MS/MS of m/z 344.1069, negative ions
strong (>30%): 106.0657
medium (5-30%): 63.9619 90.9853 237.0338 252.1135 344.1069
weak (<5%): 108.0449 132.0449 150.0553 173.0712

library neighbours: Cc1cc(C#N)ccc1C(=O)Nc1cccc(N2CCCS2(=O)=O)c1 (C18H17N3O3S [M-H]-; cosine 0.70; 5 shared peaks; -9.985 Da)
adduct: [M-H]-
neutral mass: 345.1147
candidate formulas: C14H23ClF3NOS (+0.2 ppm), C18H12FN7 (+1.0 ppm), C10H13F6N7 (+1.5 ppm), C17H19N3O3S (-1.6 ppm), C12H22F3N3OS2 (-4.2 ppm); 37 CHNOPSFCl formulas within 5 ppm
formula: C17H19N3O3S
fragments: 252.1135 C15H14N3O-, 237.0338 C10H9N2O3S-, 106.0657 C7H8N-, 90.9853 C2H3O2S-, 63.9619 O2S-
smiles: O=S1(=O)CCCN1c1cccc(NC(=O)Cc2ccc(C)nc2)c1
instrument: Orbitrap ID-X
collision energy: NCE 30%
